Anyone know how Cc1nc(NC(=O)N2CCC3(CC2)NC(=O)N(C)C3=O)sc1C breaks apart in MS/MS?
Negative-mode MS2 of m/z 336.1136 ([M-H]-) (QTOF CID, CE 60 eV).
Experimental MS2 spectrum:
- s 30-100%: 138.043, 182.094 [C8H12N3O2-]
- m 5-30%: 139.088 [C7H11N2O-], 113.035 [C4H5N2O2-]
